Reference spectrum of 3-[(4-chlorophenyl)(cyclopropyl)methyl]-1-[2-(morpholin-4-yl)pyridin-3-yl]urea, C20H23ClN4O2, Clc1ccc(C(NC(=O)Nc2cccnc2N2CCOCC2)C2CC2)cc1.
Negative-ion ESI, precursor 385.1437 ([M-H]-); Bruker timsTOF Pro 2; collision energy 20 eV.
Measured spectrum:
109.0404 74 C5H5N2O-
118.0409 106 C6H4N3-
132.0570 186 C7H6N3-
146.0737 42
150.1046 31
176.0827 50 C9H10N3O-
178.0985 999 C9H12N3O-
206.0377 111 C11H9ClNO-
385.1434 279 C20H22ClN4O2-
CCS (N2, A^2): 205.6
